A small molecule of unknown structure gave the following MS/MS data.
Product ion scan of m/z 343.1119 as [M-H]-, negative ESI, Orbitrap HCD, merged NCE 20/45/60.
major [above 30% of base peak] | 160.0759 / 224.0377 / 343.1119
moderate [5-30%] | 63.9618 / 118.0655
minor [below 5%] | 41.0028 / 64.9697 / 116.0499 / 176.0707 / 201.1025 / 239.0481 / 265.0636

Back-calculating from [M-H]-, 343.1119 + 1.0073 yields a neutral mass of 344.1192 Da.
Accurate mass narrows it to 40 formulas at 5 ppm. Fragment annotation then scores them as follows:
C10H16N8O6 -0.3 ppm, 89%
C18H20N2O3S -0.8 ppm, 100%
C9H22FN6O3PS -1.2 ppm, 99%
C15H21FN2O4S -4.2 ppm, 100%
C13H15F3N6O2 -4.9 ppm, 90%
Result: C18H20N2O3S (-0.8 ppm, RDBE 10). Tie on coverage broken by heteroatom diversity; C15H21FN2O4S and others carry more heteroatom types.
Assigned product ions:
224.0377 C10H10NO3S-, loss of C8H9N
160.0759 C10H10NO-, loss of C8H9NO2S
118.0655 C8H8N-, loss of C10H11NO3S
64.9697 HO2S-, loss of C18H18N2O
63.9618 O2S-, loss of C18H19N2O
Confirmed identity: 1-acetyl-N-(1-phenylethyl)-5-indolinesulfonamide, C18H20N2O3S, CC(=O)N1CCc2cc(S(=O)(=O)NC(C)c3ccccc3)ccc21
